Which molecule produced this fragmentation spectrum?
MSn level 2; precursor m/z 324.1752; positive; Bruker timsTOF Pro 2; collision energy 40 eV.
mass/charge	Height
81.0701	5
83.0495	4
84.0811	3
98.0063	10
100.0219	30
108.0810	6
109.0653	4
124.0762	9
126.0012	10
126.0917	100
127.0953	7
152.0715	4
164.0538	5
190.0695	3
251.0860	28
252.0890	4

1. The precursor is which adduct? [M+H]+
2. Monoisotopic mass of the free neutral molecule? 323.1667
3. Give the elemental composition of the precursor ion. C16H26N3O2S+
4. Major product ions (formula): 251.0860 C12H15N2O2S+; 126.0917 C7H12NO+; 100.0219 C4H6NS+
5. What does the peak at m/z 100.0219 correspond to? C4H6NS+
6. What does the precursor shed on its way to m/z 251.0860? C4H11N
7. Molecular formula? C16H25N3O2S
8. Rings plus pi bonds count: 6
9. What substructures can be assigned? amide; urea; piperidine; thiophene
10. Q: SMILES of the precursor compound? CC(C)CNC(=O)N1CCCC(CC(=O)Nc2ccsc2)C1
11. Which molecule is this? N-(2-methylpropyl)-3-{[(thiophen-3-yl)carbamoyl]methyl}piperidine-1-carboxamide
